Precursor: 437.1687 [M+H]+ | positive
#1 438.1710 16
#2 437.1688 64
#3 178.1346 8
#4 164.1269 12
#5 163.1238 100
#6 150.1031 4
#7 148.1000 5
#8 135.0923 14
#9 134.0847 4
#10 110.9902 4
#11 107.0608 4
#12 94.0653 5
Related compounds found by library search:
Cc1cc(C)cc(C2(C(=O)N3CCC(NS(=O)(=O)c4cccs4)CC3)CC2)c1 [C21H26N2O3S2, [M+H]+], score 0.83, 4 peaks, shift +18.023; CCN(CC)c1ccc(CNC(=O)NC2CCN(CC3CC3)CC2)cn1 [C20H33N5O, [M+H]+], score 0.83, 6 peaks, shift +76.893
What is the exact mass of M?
436.1603
Q: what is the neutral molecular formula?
C20H28N4O3S2
Precursor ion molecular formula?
C20H29N4O3S2+
Structure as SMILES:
CCN(CC)c1ccc(CNC(=O)c2sccc2S(=O)(=O)N2CCCCC2)cn1
MS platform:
Bruker timsTOF Pro 2
CE:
20/40/60 eV combined
CCS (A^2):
204.0
